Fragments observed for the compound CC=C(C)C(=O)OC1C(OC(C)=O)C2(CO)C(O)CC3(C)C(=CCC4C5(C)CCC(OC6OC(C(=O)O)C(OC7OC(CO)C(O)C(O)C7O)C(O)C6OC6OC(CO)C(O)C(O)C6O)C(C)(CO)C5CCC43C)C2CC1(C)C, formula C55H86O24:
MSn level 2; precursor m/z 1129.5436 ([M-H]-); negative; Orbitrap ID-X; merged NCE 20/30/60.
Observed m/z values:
59.013, 37 C2H3O2-
71.013, 46 C3H3O2-
85.029, 100 C4H5O2-
89.024, 79 C3H5O3-
95.013, 23 C5H3O2-
101.024, 55 C4H5O3-
113.024, 56 C5H5O3-
119.034, 41 C4H7O4-
139.003, 50
143.035, 14
179.055, 14 C6H11O6-
